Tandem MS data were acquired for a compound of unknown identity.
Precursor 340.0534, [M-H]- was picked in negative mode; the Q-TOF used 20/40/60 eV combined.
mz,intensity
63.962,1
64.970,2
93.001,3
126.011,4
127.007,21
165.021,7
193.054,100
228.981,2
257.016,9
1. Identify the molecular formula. C14H16ClN3O3S
2. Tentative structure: CC(C(=O)NC1CC1)S(=O)(=O)Cc1cn2cc(Cl)ccc2n1
